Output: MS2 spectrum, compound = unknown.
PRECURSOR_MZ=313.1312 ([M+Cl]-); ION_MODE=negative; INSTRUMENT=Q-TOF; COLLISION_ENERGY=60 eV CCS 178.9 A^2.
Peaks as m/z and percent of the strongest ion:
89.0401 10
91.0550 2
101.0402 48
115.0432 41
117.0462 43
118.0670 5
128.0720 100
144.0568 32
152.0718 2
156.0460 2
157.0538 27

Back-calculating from [M+Cl]-, 313.1312 - 34.9694 yields a neutral mass of 278.1618 Da.
Searched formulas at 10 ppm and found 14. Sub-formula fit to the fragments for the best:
C9H23N6O2P -0.8 ppm, 55%
C15H22N2O3 -4.5 ppm, 89%
C11H18N8O +5.2 ppm, 58%
C16H20F2N2 +8.4 ppm, 56%
Fragment-based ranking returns C15H22N2O3; error = -4.5 ppm, RDBE = 6.
Fragment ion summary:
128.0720 C6H10NO2-, loss of C9H12ClNO
118.0670 C8H8N-, loss of C7H14ClNO3
117.0462 C7H5N2-, loss of C8H17ClO3
89.0401 C7H5-, loss of C8H17ClN2O3
Substructure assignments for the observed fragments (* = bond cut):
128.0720 *CN1C(=O)CCCC1=O
Formula C15H22N2O3 - structure O=C(CC1=CCCCC1)NCCN1C(=O)CCCC1=O.
